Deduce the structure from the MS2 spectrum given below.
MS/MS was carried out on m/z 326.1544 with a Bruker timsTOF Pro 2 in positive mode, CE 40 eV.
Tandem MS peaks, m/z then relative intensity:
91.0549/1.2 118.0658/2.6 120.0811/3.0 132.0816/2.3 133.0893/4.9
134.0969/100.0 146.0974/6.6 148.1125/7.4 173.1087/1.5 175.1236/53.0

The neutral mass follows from [M+H]+ as 326.1544 - 1.0073 = 325.1471 Da.
Elemental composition C15H23N3O3S (+3.4 ppm, RDBE 6), picked from 36 formulas within 10 ppm.
Peak-by-peak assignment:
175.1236 C11H15N2+, loss of C4H9NO3S
148.1125 C10H14N+, loss of C5H10N2O3S
146.0974 C10H12N+, loss of C5H12N2O3S
134.0969 C9H12N+, loss of C6H12N2O3S
133.0893 C9H11N+, loss of C6H13N2O3S
Substructure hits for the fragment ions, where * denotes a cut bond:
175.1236 *N1CCN(c2cccc(C)c2)CC1
Which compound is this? 4-{[4-(3-methylphenyl)piperazin-1-yl]sulfonyl}morpholine, C15H23N3O3S, SMILES Cc1cccc(N2CCN(S(=O)(=O)N3CCOCC3)CC2)c1.
